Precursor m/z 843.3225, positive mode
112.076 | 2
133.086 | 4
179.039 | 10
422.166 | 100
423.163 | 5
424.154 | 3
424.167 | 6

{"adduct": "[2M+H]+", "formula": "C22H23N5O2S", "fragments": "179.039 C7H7N4S+", "smiles": "O=C(Nc1nnc(-c2ccccn2)s1)C1CCN(C(=O)CCc2ccccc2)CC1", "name": "1-(3-phenylpropanoyl)-N-[5-(pyridin-2-yl)-1,3,4-thiadiazol-2-yl]piperidine-4-carboxamide", "instrument": "Bruker timsTOF Pro 2", "collision_energy": "40 eV", "ccs": "272.8"}
